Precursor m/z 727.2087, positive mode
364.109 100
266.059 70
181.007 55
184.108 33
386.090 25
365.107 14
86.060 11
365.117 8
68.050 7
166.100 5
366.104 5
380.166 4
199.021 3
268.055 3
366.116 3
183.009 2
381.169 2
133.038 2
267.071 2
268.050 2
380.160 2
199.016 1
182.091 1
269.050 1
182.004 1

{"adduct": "[2M+H]+", "formula": "C15H17N5O4S", "smiles": "CCc1noc(C2CC(O)CN2S(=O)(=O)c2c[nH]c3ncccc23)n1", "name": "(3S,5R)-5-(3-ethyl-1,2,4-oxadiazol-5-yl)-1-{1H-pyrrolo[2,3-b]pyridine-3-sulfonyl}pyrrolidin-3-ol", "instrument": "Bruker timsTOF Pro 2", "collision_energy": "40 eV", "ccs": "260.3"}
